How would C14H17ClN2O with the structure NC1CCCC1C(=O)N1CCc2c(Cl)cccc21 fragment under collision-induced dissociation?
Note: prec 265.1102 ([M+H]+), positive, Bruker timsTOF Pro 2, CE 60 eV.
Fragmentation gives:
strong (>30%): 84.0813 [C5H10N+] 91.0549 [C7H7+] 117.0579 [C8H7N+] 118.0658 [C8H8N+] 119.0733 [C8H9N+] 154.0422 [C8H9ClN+] 162.0113 [C9H5ClN+]
medium (5-30%): 67.0550 [C5H7+] 94.0656 [C6H8N+] 95.0500 [C6H7O+] 116.0496 [C8H6N+] 126.0342 [C9H4N+] 127.0417 [C9H5N+] 145.0516
weak (<5%): 89.0396 [C7H5+] 90.0467 [C7H6+]
